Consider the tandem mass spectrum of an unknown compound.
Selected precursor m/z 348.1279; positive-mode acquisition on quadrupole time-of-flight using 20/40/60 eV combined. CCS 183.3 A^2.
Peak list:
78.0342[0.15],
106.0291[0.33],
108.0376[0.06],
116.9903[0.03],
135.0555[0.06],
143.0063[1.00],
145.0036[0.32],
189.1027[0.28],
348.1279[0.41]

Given [M+H]+, one obtains M = 348.1279 - 1.0073 = 347.1206 Da.
68 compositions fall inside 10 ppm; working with C18H19ClFN3O (+1.6 ppm; RDBE 10).
Going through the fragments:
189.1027 C11H13N2O+, loss of C7H7ClFN
143.0063 C7H5ClF+, loss of C11H15N3O
135.0555 C7H7N2O+, loss of C11H13ClFN
108.0376 C7H5F+, loss of C11H15ClN3O
106.0291 C6H4NO+, loss of C12H16ClFN2
78.0342 C5H4N+, loss of C13H16ClFN2O
Which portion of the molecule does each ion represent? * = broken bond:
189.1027 *C1CCN(C(=O)c2ccncc2)CC1
143.0063 *Cc1ccc(Cl)c(F)c1
108.0376 *Cc1ccc(*)c(F)c1
106.0291 *C(=O)c1ccncc1
Which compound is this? N-[(4-chloro-3-fluorophenyl)methyl]-1-(pyridine-4-carbonyl)piperidin-4-amine, C18H19ClFN3O, SMILES C1CC(NCc2ccc(Cl)c(F)c2)CCN1C(=O)c1ccncc1.
